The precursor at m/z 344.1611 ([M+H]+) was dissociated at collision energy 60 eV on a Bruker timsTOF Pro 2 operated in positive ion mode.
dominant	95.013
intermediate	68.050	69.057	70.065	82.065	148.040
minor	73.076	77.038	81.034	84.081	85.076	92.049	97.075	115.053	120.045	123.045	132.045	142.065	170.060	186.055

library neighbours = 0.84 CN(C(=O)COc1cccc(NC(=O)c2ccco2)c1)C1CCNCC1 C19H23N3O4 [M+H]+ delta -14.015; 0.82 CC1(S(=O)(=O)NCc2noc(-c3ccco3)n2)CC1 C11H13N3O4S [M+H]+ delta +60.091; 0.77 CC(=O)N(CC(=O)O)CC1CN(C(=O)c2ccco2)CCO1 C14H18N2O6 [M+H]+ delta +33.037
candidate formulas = C18H21N3O4 (+1.8 ppm), C10H25N5O6S (+3.7 ppm), C12H30N3O2PS2 (+6.2 ppm), C17H24F2NO2P (+7.4 ppm); 50 CHNOPSFCl formulas within 10 ppm
formula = C18H21N3O4
diagnostic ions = 70.065 = pyrrolinium (proline/pyrrolidine immonium)
groups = amide; secondary amine; benzene ring; pyrrolidine; furan
smiles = CN(C(=O)COc1cccc(NC(=O)c2ccco2)c1)C1CCNC1
